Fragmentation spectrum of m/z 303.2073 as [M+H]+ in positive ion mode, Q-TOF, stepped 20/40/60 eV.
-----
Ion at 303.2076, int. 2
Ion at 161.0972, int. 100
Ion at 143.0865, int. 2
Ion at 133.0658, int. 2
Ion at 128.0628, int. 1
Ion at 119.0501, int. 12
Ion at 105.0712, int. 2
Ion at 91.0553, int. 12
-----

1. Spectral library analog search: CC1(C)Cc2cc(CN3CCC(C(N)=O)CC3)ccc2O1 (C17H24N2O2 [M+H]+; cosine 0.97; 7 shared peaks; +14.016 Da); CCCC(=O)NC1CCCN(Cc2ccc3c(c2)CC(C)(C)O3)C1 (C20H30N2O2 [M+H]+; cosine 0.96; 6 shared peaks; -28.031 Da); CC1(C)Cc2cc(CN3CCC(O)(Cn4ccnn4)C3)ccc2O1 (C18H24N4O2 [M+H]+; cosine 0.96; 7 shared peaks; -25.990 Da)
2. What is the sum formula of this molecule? C18H26N2O2
3. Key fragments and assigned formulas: 161.0972 C11H13O+, 119.0501 C8H7O+, 91.0553 C7H7+
4. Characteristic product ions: 91.0553 = benzyl/tropylium
5. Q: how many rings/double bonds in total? 7
6. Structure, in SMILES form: CC1(C)Cc2cc(CN3CCC(NC(C)=O)CC3)ccc2O1
7. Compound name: N-{1-[(2,2-dimethyl-2,3-dihydro-1-benzofuran-5-yl)methyl]piperidin-4-yl}acetamide
